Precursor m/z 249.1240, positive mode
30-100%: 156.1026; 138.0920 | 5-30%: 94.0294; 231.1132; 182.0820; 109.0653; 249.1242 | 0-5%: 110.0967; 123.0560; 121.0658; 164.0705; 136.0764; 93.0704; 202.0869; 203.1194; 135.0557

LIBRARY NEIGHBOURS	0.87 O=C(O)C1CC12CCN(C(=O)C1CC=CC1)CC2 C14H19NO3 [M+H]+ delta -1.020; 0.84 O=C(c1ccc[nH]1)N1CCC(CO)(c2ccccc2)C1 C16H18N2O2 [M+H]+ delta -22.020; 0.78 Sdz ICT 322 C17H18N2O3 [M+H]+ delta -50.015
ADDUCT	[M+H]+
NEUTRAL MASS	248.1161
FORMULA	C13H16N2O3
SMILES	O=C(O)C1CC12CCN(C(=O)c1ccc[nH]1)CC2
INSTRUMENT	Bruker timsTOF Pro 2
COLLISION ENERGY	20 eV
CCS	154.0
